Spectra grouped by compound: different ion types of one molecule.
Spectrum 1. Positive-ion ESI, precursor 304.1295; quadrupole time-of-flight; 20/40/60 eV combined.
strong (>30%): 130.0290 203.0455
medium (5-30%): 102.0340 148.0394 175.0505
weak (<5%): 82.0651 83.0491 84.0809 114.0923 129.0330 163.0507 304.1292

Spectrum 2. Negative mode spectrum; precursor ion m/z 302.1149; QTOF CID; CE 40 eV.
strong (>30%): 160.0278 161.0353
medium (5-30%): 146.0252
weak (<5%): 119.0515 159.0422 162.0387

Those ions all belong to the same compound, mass 303.1222 from 304.1295 as [M+H]+, 303.1222 from 302.1149 as [M-H]-.
FORMULA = C15H17N3O4
FRAGMENTS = from the [M+H]+ precursor, 203.0455 C10H7N2O3+, 175.0505 C9H7N2O2+, 82.0651 C5H8N+
SMILES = O=C(Cn1[nH]c(=O)c2ccccc2c1=O)NCC1CCOC1
